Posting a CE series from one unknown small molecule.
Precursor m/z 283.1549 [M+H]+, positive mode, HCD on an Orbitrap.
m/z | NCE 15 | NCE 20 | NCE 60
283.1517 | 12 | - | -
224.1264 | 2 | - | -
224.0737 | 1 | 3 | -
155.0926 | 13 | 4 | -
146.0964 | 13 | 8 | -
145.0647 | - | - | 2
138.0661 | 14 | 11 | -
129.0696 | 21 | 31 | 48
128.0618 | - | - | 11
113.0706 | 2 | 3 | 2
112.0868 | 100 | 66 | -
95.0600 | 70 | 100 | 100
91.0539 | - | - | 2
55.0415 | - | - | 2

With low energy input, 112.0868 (C5H10N3+) is the prominent product ion; with high energy input, 95.0600 (C5H7N2+) is.
Which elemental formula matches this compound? C16H18N4O. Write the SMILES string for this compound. Cn1ccc(CNC(=O)N2C3CCC2c2ccccc23)n1.
